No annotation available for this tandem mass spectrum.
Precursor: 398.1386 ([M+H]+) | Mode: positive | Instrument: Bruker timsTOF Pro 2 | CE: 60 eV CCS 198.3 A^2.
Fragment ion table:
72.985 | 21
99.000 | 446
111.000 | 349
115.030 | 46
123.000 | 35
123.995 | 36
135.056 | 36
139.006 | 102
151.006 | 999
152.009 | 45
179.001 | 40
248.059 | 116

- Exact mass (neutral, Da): 397.1306
- What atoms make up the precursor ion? C20H21ClN5O2+
- Main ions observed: 248.059 C12H11ClN3O+; 115.030 C7H3N2+; 111.000 C6H4Cl+
- Which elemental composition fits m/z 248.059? C12H11ClN3O+
- Loss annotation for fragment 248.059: C8H10N2O
- What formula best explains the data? C20H20ClN5O2
- Unsaturation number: 13
- Detected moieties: amide, benzene ring, pyridine, aryl chloride
- Elucidated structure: CCCc1nc(C(=O)N2CCOc3ncc(C)cc32)nn1-c1ccccc1Cl
